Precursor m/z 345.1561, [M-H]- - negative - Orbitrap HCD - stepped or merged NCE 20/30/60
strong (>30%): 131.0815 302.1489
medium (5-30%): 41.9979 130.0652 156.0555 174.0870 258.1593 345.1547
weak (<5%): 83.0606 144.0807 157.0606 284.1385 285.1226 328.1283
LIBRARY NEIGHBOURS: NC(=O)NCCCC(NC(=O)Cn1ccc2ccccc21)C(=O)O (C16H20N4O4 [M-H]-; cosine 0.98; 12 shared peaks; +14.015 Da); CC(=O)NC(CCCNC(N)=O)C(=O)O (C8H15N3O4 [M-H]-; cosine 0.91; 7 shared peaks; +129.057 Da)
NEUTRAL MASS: 346.1641
CANDIDATE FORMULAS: C14H26ClF3N2O2 (-0.3 ppm), C15H30ClF2O2P (-1.8 ppm), C17H22N4O4 (-2.1 ppm), C10H27FN6O2S2 (+3.7 ppm), C15H21F3N4O2 (+5.0 ppm); 29 CHNOPSFCl formulas within 5 ppm
FORMULA: C17H22N4O4
NEUTRAL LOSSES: CHNO (isocyanic acid) to 302.1489
DIAGNOSTIC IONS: 41.9979 = cyanate
SMILES: Cc1cccc2c1ccn2CC(=O)NC(CCCNC(N)=O)C(=O)O
